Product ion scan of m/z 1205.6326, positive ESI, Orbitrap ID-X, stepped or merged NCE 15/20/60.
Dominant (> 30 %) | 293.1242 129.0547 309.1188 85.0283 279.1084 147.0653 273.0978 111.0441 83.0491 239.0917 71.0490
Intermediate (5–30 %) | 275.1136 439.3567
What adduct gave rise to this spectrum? [M+H]+. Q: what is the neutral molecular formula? C59H96O25. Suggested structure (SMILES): C=C(C)C1CCC2(C(=O)OC3OC(COC4OC(CO)C(OC5OC(C)C(O)C(O)C5O)C(O)C4O)C(O)C(O)C3O)CCC3(C)C(CCC4C5(C)CCC(OC6OCC(O)C(O)C6OC6OC(C)C(O)C(O)C6O)C(C)(C)C5CCC43C)C12. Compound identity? Cussosaponin C. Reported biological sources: Pulsatilla chinensis, Neocussonia longipedicellata, Pulsatilla cernua.
